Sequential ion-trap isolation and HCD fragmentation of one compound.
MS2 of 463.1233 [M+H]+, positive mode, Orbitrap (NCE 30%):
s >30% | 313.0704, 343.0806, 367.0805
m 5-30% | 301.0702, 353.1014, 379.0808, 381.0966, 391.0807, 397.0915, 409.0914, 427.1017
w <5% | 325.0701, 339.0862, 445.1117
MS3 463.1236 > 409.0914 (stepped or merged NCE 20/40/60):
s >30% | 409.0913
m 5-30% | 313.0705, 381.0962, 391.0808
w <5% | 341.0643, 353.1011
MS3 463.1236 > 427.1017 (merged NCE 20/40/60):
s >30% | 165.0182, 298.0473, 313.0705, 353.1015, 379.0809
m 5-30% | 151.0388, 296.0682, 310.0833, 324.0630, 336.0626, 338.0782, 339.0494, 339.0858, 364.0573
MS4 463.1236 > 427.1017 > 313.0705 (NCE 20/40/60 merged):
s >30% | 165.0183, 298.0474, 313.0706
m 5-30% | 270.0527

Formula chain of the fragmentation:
C22H23O11+ -(H6O3)-> C22H17O8+
C22H23O11+ -(H4O2)-> C22H19O9+ -(C5H6O3)-> C17H13O6+
Formula	C22H22O11
Class	Phenylpropanoids and polyketides > Flavonoids
Smiles	COc1cc(-c2cc(=O)c3c(O)c(C4OC(CO)C(O)C(O)C4O)c(O)cc3o2)ccc1O
Name	Isoscoparin
Reported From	Isatis tinctoria, Gentiana sino-ornata, Gentiana orbicularis, Gentiana lutea and others
